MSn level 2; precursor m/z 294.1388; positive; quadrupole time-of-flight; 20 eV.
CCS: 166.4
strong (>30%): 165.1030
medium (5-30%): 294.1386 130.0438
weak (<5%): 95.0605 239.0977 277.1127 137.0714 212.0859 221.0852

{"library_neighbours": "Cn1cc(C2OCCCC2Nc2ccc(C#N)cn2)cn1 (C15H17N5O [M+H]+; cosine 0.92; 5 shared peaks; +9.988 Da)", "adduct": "[M+H]+", "candidate_formulas": "C13H19N5OS (+1.7 ppm), C11H21FN3O3P (+3.6 ppm), C12H23NO5S (+6.2 ppm), C15H20ClN3O (+6.9 ppm), C7H19ClF3N7 (-9.3 ppm); 22 CHNOPSFCl formulas within 10 ppm", "formula": "C13H19N5OS", "rdbe": "7", "groups": "pyrazole", "smiles": "CCc1nsc(NC2CCCOC2c2cnn(C)c2)n1", "name": "3-ethyl-N-[(2R,3S)-2-(1-methyl-1H-pyrazol-4-yl)oxan-3-yl]-1,2,4-thiadiazol-5-amine"}
